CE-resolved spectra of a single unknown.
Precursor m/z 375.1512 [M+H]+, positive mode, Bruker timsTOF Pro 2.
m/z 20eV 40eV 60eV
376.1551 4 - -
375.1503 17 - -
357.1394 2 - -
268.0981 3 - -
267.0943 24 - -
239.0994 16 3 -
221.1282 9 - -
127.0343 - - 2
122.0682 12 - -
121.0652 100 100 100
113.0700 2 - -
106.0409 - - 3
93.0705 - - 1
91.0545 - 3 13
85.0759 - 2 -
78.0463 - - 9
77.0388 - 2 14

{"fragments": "267.0943 C13H13F2N2O2+; 239.0994 C12H13F2N2O+; 121.0652 C8H9O+; 91.0545 C7H7+; 77.0388 C6H5+", "formula": "C20H20F2N2O3", "smiles": "Fc1ccc(F)cc1CC(=O)NC1CCN(Cc2ccc(OC)cc2)C1=O"}
